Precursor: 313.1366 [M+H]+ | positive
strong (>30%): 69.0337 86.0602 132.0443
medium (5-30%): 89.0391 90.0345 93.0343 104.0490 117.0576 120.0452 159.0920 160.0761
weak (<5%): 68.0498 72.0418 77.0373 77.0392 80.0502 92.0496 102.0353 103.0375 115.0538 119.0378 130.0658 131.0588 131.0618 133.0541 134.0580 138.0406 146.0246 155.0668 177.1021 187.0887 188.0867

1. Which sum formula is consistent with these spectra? C15H18F2N2O3
2. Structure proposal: O=C(CCCNC(=O)C1CC1)Nc1ccccc1OC(F)F
3. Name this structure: 4-(cyclopropylformamido)-N-[2-(difluoromethoxy)phenyl]butanamide
4. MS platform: Bruker timsTOF Pro 2
5. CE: 60 eV
6. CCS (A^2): 171.6
